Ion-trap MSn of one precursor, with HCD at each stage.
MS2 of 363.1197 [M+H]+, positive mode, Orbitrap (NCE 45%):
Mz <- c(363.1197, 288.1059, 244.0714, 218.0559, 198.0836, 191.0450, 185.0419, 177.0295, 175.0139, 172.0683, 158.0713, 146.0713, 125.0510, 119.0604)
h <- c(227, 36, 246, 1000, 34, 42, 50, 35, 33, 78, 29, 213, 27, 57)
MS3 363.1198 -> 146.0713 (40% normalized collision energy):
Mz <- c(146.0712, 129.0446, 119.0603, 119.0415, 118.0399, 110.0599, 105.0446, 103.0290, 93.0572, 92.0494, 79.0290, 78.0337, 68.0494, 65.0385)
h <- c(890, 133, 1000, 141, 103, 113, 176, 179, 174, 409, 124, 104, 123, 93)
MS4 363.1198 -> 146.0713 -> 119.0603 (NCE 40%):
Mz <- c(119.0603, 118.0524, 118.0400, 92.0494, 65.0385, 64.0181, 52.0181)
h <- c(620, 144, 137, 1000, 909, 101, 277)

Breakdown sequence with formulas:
C16H17F2N6S+ -(C8H9F2N3S)-> C8H8N3+ -(CHN)-> C7H7N2+
Q: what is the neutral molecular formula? C16H16F2N6S. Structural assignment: CSc1nc(C(F)F)cc(N2CCN(c3ccc(C#N)nc3)CC2)n1. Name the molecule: 5-{4-[6-(difluoromethyl)-2-(methylsulfanyl)pyrimidin-4-yl]piperazin-1-yl}pyridine-2-carbonitrile.
